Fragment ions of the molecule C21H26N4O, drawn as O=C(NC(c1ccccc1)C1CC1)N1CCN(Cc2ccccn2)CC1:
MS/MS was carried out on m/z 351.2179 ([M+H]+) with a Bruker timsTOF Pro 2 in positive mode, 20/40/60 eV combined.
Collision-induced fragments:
    91.0547 = 0.25 = C7H7+
    92.0521 = 0.05
    99.0921 = 0.08 = C5H11N2+
    115.0547 = 0.03 = C9H7+
    116.0626 = 0.07 = C9H8+
    129.0705 = 0.06 = C10H9+
    131.0863 = 0.59 = C10H11+
    135.0925 = 0.09 = C8H11N2+
    176.1192 = 0.02 = C10H14N3+
    178.1348 = 1.00 = C10H16N3+
    351.2185 = 0.06 = C21H27N4O+
CCS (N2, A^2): 177.8
